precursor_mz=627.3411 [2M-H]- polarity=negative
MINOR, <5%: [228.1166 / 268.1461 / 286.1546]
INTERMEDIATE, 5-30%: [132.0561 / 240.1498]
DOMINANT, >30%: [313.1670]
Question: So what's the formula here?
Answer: C17H22N4O2
Question: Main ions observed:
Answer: 313.1670 C17H21N4O2-, 268.1461 C16H18N3O-, 240.1498 C15H18N3-, 132.0561 C7H6N3-
Question: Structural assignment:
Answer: NC(=O)C1CCC(C2CCN(c3nc4ccccc4[nH]3)CC2)O1
Question: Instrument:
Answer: Bruker timsTOF Pro 2
Question: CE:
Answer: 60 eV
Question: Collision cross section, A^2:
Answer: 250.2
